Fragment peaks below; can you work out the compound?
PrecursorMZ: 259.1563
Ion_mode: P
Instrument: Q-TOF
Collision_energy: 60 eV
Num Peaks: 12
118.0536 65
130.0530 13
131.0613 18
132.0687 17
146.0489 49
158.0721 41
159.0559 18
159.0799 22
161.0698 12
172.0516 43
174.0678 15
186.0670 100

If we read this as [M+H]+, the neutral should be 259.1563 - 1.0073 = 258.1490 Da.
Of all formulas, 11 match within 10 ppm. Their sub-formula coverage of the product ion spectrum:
C12H23N2O2P -2.7 ppm, 48%
C14H18N4O +3.7 ppm, 97%
C9H18F4N4 +8.8 ppm, 51%
C7H15FN10 +9.7 ppm, 88%
The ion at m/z 146.0489 discriminates the candidates: C14H18N4O gives C8H6N2O+, while C7H15FN10 offers no subformula.
We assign C14H18N4O, which fits the MS/MS peaks best (+3.7 ppm; RDBE = 8).
Assign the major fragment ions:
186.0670 C10H8N3O+, loss of C4H11N
172.0516 C9H6N3O+, loss of C5H13N
158.0721 C9H8N3+, loss of C5H11NO
146.0489 C8H6N2O+, loss of C6H13N2
118.0536 C7H6N2+, loss of C7H13N2O
Structural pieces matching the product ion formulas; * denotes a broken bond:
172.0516 *N(*)c1ncnc2cccc(OC)c12
146.0489 *Oc1cccc2ncnc(*)c12
Spectrum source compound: COc1cccc2ncnc(N3CCN(C)CC3)c12, C14H18N4O.
